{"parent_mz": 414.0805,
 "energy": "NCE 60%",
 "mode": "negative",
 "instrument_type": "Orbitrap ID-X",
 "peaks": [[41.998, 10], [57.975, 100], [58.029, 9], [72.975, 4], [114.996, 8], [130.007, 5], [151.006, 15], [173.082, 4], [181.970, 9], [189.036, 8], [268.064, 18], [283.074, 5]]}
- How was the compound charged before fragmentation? [M-H]-
- Interpret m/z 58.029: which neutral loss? C17H13ClN4OS
- Motif-indicating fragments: 41.998 = cyanate
- State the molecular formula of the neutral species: C19H18ClN5O2S
- DBE: 13
- Please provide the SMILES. c1cccc(Cc2nnc(SCC(=O)NC(=O)NC)n2-c2ccc(Cl)cc2)c1
